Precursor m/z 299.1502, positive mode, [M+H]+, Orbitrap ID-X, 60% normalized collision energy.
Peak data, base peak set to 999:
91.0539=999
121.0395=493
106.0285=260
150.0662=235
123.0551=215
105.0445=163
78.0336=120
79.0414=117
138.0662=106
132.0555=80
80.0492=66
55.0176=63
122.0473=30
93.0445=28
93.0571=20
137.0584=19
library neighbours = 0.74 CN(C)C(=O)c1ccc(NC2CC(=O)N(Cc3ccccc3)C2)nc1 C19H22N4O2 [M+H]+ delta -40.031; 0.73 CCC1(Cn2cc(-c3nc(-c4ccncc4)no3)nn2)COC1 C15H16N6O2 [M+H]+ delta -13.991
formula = C16H18N4O2
fragments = 150.0662 C7H8N3O+, 123.0551 C6H7N2O+, 121.0395 C6H5N2O+, 106.0285 C6H4NO+, 105.0445 C6H5N2+, 91.0539 C7H7+, 79.0414 C5H5N+, 78.0336 C5H4N+
class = Pyridines and derivatives / Pyridinecarboxylic acids and derivatives
smiles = O=C(CCNNC(=O)c1ccncc1)NCc1ccccc1
name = Nialamide
